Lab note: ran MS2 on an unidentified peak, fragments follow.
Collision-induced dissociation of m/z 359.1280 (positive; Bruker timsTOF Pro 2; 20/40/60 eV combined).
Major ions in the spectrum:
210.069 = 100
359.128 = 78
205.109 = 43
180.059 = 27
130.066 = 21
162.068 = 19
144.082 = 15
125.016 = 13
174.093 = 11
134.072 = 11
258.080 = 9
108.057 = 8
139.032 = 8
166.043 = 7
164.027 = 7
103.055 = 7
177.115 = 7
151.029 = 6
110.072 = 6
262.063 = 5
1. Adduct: [M+H]+
2. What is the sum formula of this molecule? C18H19ClN4O2
3. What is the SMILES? Cn1cc(-c2cc(CN3CCOC(c4ccccc4Cl)C3)on2)cn1
